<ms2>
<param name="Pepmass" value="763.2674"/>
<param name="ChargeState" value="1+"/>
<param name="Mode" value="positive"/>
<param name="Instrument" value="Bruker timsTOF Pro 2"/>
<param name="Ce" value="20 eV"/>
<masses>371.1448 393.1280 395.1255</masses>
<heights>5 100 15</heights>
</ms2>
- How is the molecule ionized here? [2M+Na]+
- Neutral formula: C17H26N2O3S2
